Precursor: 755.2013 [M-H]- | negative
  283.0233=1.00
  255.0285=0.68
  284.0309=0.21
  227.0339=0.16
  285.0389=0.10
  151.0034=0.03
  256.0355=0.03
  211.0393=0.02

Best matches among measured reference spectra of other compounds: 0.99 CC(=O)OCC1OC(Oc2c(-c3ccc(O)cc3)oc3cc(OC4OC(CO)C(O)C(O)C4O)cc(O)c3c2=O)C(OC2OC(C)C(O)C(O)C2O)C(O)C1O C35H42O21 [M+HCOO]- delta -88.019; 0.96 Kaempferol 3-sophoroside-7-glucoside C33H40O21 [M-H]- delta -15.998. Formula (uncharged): C33H40O20. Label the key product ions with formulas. 284.0309 C15H8O6-; 283.0233 C15H7O6-; 255.0285 C14H7O5-. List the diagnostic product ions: 151.0034 = flavonoid A-ring RDA ion (1,3A-). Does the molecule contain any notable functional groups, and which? phenol; alcohol; glycoside; benzene ring. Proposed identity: Kaempferol 3-O-neohesperidoside 7-O-glucoside. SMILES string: CC1OC(OC2C(Oc3c(-c4ccc(O)cc4)oc4cc(OC5OC(CO)C(O)C(O)C5O)cc(O)c4c3=O)OC(CO)C(O)C2O)C(O)C(O)C1O. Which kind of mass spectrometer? Orbitrap ID-X. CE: NCE 60%.
